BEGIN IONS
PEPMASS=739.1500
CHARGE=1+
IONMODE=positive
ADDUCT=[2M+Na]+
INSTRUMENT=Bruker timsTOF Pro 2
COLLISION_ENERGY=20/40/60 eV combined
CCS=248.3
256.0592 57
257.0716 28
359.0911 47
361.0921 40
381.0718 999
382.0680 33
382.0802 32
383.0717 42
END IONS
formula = C18H18N2O2S2
smiles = CC(Sc1ccc(O)cc1)C(=O)N(C)Cc1nc2ccccc2s1
